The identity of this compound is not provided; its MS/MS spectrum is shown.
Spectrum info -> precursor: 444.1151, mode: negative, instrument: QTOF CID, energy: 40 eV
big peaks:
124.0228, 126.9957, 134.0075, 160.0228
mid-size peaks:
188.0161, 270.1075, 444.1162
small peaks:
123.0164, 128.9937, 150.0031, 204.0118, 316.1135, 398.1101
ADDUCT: [M-H]-
FORMULA: C22H24ClN3O3S
SMILES: O=C1Nc2ccccc2SC1CC(=O)N1CCN(CCOc2ccccc2Cl)CC1
